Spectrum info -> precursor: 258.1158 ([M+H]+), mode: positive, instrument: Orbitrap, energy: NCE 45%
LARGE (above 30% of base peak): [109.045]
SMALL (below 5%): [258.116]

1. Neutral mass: 257.1077
2. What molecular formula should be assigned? C13H12FN5
3. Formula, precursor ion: C13H13FN5+
4. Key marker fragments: 109.045 = fluorobenzyl
5. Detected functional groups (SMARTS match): benzene ring; imidazole; pyrimidine; aryl fluoride
6. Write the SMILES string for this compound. CNc1ncnc2c1ncn2Cc1ccccc1F
